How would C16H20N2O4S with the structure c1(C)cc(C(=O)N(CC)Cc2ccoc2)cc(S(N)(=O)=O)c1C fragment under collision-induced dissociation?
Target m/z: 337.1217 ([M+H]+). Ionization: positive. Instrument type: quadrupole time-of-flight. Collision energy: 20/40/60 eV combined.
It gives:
mz: [81.0338, 212.0382, 337.1220, 108.0814, 195.0112, 166.0088, 103.0547, 214.0354, 167.0161, 185.0964, 149.0061, 131.0498]
height: [100, 76, 59, 12, 10, 7, 6, 5, 5, 5, 5, 4]
ion: ["C5H5O+", "C9H10NO3S+", "C16H21N2O4S+", "C7H10N+", "C9H7O3S+", "C8H6O2S+", "C8H7+", null, "C8H7O2S+", null, "C8H5OS+", "C9H7O+"]
